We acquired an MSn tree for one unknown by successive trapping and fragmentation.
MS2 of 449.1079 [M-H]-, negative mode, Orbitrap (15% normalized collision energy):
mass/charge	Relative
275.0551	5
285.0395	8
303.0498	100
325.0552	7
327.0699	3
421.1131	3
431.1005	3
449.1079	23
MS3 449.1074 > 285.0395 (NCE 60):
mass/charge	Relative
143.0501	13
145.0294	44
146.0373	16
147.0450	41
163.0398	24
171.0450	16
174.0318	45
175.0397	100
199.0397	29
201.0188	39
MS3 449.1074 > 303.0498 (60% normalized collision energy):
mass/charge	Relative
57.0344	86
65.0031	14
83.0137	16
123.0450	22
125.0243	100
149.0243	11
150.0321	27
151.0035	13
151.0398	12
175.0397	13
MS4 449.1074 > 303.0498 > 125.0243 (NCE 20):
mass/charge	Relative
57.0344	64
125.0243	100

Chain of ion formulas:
C21H21O11- -(C6H12O5)-> C15H9O6-
C21H21O11- -(C6H10O4)-> C15H11O7- -(C9H6O4)-> C6H5O3-
Formula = C21H22O11
Smiles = CC1OC(Oc2cc(O)c3c(c2)OC(c2ccc(O)c(O)c2)C(O)C3=O)C(O)C(O)C1O
Name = Taxifolin 7-O-rhamnoside
Reported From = Hypericum japonicum
